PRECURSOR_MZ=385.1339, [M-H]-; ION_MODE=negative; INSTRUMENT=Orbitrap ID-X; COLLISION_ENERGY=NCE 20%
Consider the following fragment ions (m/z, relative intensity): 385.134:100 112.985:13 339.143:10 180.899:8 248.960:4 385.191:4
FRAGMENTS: 339.143 C19H21N3OS-
FORMULA: C19H22N4O3S
RDBE: 11
SMILES: CCOc1cc(C2C3=C(CCCC3=O)Nc3nc(SCC)nn32)ccc1O
